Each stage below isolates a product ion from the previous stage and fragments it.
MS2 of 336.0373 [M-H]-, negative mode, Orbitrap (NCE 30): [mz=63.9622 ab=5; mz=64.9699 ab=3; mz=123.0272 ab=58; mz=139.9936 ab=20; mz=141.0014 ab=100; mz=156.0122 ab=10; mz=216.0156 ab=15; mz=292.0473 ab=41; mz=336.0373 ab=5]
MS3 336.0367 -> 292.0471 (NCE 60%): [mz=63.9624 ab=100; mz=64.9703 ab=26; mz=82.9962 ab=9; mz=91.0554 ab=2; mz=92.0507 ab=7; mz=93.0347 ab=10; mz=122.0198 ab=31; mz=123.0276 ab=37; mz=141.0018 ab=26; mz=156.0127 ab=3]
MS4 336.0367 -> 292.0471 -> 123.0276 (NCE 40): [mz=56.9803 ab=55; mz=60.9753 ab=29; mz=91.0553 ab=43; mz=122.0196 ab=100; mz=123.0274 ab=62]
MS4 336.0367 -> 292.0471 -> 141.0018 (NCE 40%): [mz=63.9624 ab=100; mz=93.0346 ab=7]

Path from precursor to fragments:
C15H14NO4S2- -(CO2)-> C14H14NO2S2- -(C7H7NO2S)-> C7H7S-
C15H14NO4S2- -(CO2)-> C14H14NO2S2- -(C8H9NS)-> C6H5O2S-
- Formula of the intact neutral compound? C15H15NO4S2
- Molecular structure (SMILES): O=C(O)c1ccc(S(=O)(=O)N2CCCC2c2ccsc2)cc1
